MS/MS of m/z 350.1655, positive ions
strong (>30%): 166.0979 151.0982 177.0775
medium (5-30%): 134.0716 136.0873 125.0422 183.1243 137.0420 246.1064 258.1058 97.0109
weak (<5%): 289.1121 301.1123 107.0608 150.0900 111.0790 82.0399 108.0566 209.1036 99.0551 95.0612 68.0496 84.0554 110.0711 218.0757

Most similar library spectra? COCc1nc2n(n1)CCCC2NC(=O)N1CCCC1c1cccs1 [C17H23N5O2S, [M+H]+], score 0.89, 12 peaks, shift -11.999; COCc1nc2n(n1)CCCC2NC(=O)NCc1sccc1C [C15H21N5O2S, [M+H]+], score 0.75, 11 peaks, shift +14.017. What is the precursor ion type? [M+H]+. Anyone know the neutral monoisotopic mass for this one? 349.1572. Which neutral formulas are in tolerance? C13H21F6N3O (-1.9 ppm), C16H23N5O2S (+2.8 ppm), C10H25F2N5O4S (-3.7 ppm), C13H27ClF3N3S (+4.6 ppm), C13H27N5O2S2 (-6.9 ppm); 52 CHNOPSFCl formulas within 10 ppm. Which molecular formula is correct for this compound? C16H23N5O2S. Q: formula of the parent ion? C16H24N5O2S+. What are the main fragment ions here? 183.1243 C8H15N4O+, 177.0775 C8H9N4O+, 166.0979 C8H12N3O+, 151.0982 C7H11N4+, 136.0873 C7H10N3+, 134.0716 C7H8N3+, 125.0422 C7H9S+, 97.0109 C5H5S+. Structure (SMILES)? COCc1nc2n(n1)CCCC2NC(=O)NCC(C)c1cccs1. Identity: 3-[2-(methoxymethyl)-5H,6H,7H,8H-[1,2,4]triazolo[1,5-a]pyridin-8-yl]-1-[2-(thiophen-2-yl)propyl]urea. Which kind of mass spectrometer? Bruker timsTOF Pro 2. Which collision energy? 40 eV. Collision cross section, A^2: 177.5.
